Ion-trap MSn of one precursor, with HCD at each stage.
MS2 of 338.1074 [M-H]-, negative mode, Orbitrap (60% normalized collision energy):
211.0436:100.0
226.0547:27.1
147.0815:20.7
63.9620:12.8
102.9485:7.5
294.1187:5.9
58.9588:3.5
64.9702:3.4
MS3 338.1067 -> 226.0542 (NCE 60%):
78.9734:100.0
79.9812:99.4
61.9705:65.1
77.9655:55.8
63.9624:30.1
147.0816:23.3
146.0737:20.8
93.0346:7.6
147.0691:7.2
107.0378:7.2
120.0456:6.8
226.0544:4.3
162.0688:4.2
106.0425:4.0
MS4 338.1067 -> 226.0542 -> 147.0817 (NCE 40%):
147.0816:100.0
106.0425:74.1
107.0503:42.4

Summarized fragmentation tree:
C16H20NO5S- -(C6H8O2)-> C10H12NO3S- -(HNO2S)-> C10H11O-
formula	C16H21NO5S
smiles	CC1(C)Cc2cc(S(=O)(=O)N3CCC(C(=O)O)C3C)ccc2O1
